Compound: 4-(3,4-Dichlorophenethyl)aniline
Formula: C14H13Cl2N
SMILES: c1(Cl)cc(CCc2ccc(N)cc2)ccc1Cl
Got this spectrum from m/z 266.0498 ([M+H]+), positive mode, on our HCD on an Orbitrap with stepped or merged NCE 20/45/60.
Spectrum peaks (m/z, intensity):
266.0500|100 <C14H14Cl2N+>;107.0727|44 <C7H9N+>;106.0648|39 <C7H8N+>;90.0460|19 <C7H6+>;172.9919|13 <C8H7Cl2+>;137.0150|12 <C8H6Cl+>;102.0460|8 <C8H6+>;120.0806|4 <C8H10N+>;179.0853|2 <C14H11+>
